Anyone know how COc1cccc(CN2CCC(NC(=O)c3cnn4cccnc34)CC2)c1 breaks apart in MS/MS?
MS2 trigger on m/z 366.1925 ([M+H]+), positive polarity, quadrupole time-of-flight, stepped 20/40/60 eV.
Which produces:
77.0386	6	C6H5+
91.0543	20	C7H7+
118.0402	5	C6H4N3+
121.0652	91	C8H9O+
145.0510	5	C7H5N4+
146.0353	59	C7H4N3O+
204.1389	15	C13H18NO+
366.1930	100	C20H24N5O2+
